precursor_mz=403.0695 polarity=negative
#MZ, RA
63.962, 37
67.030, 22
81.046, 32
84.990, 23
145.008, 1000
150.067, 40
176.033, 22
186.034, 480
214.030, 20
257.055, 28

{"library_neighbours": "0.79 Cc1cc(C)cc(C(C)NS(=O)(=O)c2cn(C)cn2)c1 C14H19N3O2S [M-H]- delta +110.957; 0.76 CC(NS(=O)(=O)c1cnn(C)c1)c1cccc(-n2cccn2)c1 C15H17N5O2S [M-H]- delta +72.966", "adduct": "[M-H]-", "formula": "C15H15F3N4O4S", "smiles": "c1nc(S(=O)(=O)NC2CCN(c3cccc(OC(F)(F)F)c3)C2=O)cn1C", "instrument": "Orbitrap ID-X", "collision_energy": "NCE 30"}
